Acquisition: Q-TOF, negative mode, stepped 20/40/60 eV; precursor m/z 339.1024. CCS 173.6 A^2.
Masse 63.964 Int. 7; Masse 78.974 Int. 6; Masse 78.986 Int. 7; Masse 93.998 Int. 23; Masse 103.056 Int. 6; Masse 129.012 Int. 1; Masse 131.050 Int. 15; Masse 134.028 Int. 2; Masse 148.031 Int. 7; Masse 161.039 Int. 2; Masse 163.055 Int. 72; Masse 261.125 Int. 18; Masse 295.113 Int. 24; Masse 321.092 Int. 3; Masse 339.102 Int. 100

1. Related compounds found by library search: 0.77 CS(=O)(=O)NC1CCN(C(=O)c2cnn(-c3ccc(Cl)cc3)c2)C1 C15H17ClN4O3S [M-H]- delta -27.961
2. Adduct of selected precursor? [M-H]-
3. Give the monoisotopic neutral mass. 340.1093
4. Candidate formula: C15H20N2O5S
5. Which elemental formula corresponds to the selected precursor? C15H19N2O5S-
6. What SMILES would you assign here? CS(=O)(=O)NC1CCN(C(=O)CCc2ccccc2C(=O)O)C1
